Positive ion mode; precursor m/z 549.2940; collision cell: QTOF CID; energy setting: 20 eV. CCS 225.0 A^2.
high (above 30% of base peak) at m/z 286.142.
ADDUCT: [2M+Na]+
FORMULA: C15H21NO3
